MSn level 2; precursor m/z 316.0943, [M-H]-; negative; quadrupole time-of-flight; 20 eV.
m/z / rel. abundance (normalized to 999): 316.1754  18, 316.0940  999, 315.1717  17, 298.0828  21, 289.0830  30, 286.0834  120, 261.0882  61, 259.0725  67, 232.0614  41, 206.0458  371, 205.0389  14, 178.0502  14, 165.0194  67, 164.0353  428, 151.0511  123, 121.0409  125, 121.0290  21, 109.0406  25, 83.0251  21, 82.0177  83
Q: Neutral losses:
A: CH2O (formaldehyde) to 286.0834
Q: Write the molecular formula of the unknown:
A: C15H15N3O5
Q: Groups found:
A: amide; benzene ring; pyrazole
Q: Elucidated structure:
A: O=C(NC1COCC1Oc1cn[nH]c1)c1ccc2c(c1)OCO2
